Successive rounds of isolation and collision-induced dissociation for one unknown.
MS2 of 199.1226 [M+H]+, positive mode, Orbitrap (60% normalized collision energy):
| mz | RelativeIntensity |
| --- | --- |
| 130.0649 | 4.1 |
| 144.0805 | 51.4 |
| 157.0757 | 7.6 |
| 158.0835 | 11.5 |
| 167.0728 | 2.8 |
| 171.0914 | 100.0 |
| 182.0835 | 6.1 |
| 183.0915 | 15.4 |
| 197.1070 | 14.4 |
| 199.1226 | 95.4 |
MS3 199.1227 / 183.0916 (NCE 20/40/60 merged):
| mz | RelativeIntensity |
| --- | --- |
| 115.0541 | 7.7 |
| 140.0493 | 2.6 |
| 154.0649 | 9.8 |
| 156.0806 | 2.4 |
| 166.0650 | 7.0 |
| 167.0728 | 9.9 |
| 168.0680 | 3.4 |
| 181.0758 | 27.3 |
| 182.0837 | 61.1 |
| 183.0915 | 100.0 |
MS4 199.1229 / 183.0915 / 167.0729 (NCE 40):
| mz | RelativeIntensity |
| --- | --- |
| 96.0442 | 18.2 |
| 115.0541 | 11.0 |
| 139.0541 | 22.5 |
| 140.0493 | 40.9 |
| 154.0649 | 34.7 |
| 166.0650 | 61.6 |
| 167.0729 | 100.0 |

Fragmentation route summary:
C13H15N2+, minus CH4 gives C12H11N2+, minus H2N gives C12H9N+
Neutral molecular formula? C13H14N2. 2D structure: Nc1c2c(nc3ccccc13)CCCC2. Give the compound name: Tacrine.
